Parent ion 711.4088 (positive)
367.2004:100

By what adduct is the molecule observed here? [2M+Na]+
Predicted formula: C20H28N2O3
What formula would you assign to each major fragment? 367.2004 C20H28N2NaO3+
Instrument: Bruker timsTOF Pro 2
CE: stepped 20/40/60 eV
CCS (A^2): 267.8
